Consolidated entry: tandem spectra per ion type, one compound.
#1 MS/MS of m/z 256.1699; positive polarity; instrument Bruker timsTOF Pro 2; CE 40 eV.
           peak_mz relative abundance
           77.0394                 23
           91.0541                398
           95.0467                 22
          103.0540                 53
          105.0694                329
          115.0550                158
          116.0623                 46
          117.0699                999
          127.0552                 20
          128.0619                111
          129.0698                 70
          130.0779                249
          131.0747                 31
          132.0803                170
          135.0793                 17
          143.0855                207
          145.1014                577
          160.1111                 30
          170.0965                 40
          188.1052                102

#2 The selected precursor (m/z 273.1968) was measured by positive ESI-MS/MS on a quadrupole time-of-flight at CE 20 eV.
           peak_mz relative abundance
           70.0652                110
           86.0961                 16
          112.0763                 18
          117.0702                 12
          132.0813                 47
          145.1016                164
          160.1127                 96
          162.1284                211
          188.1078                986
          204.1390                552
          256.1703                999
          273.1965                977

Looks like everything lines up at 272.1892 from 256.1699 as [M+H-NH3]+; 272.1895 from 273.1968 as [M+H]+ neutral.
Question: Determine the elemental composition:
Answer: C17H24N2O
Question: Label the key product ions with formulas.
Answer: from the [M+H-NH3]+ precursor, 145.1014 C11H13+; 130.0779 C10H10+; 117.0699 C9H9+; 105.0694 C8H9+; 91.0541 C7H7+
Question: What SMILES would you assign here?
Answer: CCC1c2ccccc2CCN1C(=O)CC1(N)CCC1
